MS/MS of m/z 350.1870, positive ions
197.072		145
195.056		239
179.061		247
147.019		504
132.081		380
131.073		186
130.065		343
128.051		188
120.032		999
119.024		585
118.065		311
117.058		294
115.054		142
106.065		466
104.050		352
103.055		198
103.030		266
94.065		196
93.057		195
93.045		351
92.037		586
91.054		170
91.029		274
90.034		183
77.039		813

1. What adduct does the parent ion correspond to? [M+H]+
2. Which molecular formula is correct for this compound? C21H23N3O2
3. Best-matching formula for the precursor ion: C21H24N3O2+
4. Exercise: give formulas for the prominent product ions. 147.019 C7H3N2O2+, 132.081 C9H10N+, 120.032 C6H4N2O+, 119.024 C6H3N2O+, 106.065 C7H8N+, 104.050 C7H6N+, 92.037 C5H4N2+, 77.039 C6H5+
5. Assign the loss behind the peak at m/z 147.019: C14H21N
6. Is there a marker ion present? 77.039 = phenyl
7. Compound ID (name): 3-tert-butyl-N-(2-methylcyclopropyl)-N-phenyl-[1,2]oxazolo[5,4-b]pyridine-5-carboxamide
8. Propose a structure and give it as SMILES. n1cc(C(=O)N(c2ccccc2)C2CC2C)cc2c(C(C)(C)C)noc12
9. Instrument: Bruker timsTOF Pro 2
10. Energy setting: 60 eV
11. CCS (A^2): 187.1
